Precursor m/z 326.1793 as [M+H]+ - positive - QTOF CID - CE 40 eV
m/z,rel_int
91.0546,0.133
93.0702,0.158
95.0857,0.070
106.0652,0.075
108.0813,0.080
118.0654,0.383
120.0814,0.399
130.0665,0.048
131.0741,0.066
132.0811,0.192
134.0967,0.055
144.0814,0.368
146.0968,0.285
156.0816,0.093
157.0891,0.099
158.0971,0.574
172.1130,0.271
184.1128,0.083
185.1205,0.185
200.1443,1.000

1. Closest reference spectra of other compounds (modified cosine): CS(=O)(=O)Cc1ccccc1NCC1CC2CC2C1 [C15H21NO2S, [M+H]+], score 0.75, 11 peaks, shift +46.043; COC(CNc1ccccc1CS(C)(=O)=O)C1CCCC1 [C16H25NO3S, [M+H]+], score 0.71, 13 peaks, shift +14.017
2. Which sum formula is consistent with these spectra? C17H27NO3S
3. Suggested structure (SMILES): CCOC1CCC(CNc2ccccc2CS(C)(=O)=O)CC1
